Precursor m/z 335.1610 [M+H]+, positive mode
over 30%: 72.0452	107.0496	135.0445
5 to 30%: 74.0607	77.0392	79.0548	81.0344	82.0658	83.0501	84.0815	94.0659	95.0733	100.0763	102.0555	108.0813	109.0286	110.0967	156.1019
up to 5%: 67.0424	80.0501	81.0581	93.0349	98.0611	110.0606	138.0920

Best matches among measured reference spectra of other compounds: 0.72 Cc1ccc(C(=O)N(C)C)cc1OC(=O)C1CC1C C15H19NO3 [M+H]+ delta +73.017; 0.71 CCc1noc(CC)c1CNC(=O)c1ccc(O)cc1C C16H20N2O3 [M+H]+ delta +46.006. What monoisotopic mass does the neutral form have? 334.1529. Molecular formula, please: C17H22N2O5. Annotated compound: N-{[5-(dimethylcarbamoyl)oxolan-2-yl]methyl}-2,3-dihydro-1,4-benzodioxine-2-carboxamide. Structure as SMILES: CN(C)C(=O)C1CCC(CNC(=O)C2COc3ccccc3O2)O1. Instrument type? Bruker timsTOF Pro 2. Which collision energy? 60 eV. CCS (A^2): 177.6.
